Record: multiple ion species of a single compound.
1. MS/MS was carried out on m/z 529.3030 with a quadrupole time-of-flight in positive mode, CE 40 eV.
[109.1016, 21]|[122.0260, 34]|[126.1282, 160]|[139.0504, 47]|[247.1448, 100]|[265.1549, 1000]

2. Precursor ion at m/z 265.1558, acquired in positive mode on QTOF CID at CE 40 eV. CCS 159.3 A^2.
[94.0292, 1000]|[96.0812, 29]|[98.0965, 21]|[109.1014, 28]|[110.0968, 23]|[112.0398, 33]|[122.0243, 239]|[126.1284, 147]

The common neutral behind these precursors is 264.1479 from 529.3030 as [2M+H]+; 264.1485 from 265.1558 as [M+H]+.
1. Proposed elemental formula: C14H20N2O3
2. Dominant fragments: from the [2M+H]+ precursor, 265.1549 C14H21N2O3+, 247.1448 C14H19N2O2+, 139.0504 C6H7N2O2+, 126.1282 C8H16N+, 122.0260 C6H4NO2+
3. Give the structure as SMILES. CCC1(CO)CCCN(C(=O)c2cccc(=O)[nH]2)C1
